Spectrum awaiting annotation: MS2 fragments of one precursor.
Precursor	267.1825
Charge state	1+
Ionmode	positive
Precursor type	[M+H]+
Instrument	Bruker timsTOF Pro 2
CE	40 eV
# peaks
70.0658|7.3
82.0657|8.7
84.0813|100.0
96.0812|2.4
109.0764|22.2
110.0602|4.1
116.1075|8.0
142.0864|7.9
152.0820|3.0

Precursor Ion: C13H23N4O2+
Formula: C13H22N4O2
Smiles: COC1CCCN(C(=O)NCCc2cnn(C)c2)C1
